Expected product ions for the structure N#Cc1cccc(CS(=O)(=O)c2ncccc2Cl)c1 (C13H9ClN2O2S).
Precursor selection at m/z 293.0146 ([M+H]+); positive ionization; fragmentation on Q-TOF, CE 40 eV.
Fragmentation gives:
Mass int
89.039 16
111.995 32
116.050 100
131.967 5
159.962 6
